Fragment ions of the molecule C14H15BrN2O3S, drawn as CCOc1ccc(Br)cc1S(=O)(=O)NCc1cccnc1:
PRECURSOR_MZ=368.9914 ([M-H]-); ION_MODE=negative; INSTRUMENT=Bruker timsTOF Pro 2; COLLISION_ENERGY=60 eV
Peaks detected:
**> 30 %** 170.9458 [C6H4BrO-] 78.9184 [Br-]
**5–30 %** 172.9506 64.9705 [HO2S-]
**≤ 5 %** 170.9426
